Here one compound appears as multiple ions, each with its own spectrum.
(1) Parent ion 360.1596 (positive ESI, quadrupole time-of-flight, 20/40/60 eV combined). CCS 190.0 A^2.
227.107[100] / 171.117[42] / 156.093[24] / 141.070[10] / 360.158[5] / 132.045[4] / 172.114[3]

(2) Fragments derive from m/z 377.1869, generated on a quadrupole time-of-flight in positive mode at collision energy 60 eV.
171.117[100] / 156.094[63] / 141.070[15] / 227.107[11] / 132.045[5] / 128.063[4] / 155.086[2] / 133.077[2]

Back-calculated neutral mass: 376.1789 from 360.1596 as [M+H-NH3]+, 376.1796 from 377.1869 as [M+H]+.
Formula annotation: C23H24N2O3. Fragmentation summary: from the [M+H-NH3]+ precursor, 227.107 C15H15O2+, 171.117 C13H15+, 156.093 C12H12+, 132.045 C8H6NO+. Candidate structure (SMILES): CC(C)(C)c1ccc(-c2ccc(C(=O)Nc3ccccc3CC(N)=O)o2)cc1.
